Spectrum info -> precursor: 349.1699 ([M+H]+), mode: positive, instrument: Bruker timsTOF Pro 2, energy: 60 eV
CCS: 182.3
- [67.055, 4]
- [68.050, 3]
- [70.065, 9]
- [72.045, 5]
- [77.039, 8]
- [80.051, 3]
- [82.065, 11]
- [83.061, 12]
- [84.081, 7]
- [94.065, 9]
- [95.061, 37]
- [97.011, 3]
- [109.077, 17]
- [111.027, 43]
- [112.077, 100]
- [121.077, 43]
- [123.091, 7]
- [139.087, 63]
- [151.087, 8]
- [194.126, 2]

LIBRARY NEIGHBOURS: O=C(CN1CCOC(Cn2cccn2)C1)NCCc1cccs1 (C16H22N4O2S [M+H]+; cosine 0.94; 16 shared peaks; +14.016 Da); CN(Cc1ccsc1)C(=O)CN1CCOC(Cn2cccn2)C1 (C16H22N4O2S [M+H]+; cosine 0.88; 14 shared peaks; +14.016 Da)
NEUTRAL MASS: 348.1620
FORMULA: C17H24N4O2S
FRAGMENTS: 139.087 C7H11N2O+, 121.077 C7H9N2+, 112.077 C6H10NO+, 111.027 C6H7S+, 109.077 C6H9N2+, 95.061 C5H7N2+, 83.061 C4H7N2+, 82.065 C5H8N+
GROUPS: amide, tertiary amine, morpholine, thiophene, pyrazole
SMILES: Cc1cnn(CC2CN(CC(=O)NCCc3cccs3)CCO2)c1
